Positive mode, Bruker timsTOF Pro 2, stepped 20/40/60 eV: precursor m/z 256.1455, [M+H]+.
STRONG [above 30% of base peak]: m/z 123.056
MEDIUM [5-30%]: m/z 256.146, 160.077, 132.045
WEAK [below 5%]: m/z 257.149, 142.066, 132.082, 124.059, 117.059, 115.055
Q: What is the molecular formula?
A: C15H17N3O
Q: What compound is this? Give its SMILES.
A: Cc1c(C(=O)N2CCCc3ccccc32)cnn1C
Q: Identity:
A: 1-(1,5-dimethyl-1H-pyrazole-4-carbonyl)-1,2,3,4-tetrahydroquinoline
